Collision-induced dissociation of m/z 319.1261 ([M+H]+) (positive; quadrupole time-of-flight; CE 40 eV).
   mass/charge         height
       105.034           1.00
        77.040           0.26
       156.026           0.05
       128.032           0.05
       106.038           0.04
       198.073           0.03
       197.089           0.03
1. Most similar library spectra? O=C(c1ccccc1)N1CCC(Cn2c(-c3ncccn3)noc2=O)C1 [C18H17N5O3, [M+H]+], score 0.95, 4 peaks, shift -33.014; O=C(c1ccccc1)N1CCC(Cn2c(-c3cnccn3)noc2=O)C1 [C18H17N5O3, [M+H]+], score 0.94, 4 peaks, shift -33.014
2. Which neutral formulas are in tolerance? C17H16F2N2O2 (+2.6 ppm), C14H20ClF5 (+4.6 ppm), C12H25ClFO4P (+7.9 ppm), C16H18N2O5 (-8.6 ppm), C9H24Cl2N6S (+8.8 ppm); 54 CHNOPSFCl formulas within 10 ppm
3. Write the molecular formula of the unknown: C17H16F2N2O2
4. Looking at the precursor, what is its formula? C17H17F2N2O2+
5. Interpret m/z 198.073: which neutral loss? C7H7NO
6. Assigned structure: O=C(CCCNC(=O)c1ccccc1)Nc1c(F)cccc1F
